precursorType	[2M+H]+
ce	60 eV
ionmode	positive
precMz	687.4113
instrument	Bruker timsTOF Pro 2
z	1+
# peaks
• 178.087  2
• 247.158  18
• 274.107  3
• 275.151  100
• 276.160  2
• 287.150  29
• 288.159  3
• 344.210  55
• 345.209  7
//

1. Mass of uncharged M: 343.2008
2. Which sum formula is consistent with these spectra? C18H25N5O2
3. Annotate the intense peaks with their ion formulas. 344.210 C18H26N5O2+; 287.150 C15H19N4O2+; 275.151 C14H19N4O2+
4. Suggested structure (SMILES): O=C(C1CC(=O)N(C2CC2)C1)N1CCC(c2nnc3n2CCC3)CC1
